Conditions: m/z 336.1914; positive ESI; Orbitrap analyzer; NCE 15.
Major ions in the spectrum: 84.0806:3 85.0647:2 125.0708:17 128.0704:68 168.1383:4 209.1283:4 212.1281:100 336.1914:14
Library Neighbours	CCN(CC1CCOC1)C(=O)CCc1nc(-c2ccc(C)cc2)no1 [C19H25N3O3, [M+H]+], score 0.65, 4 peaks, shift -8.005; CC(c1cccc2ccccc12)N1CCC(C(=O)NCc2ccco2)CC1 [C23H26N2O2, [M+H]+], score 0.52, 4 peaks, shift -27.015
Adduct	[M+H]+
Formula	C17H25N3O4
Fragments	212.1281 C11H18NO3+; 168.1383 C10H18NO+; 128.0704 C6H10NO2+; 125.0708 C6H9N2O+
Smiles	Cc1cc(OC2CCCN(C(=O)OC3CCOCC3)C2)nc(C)n1
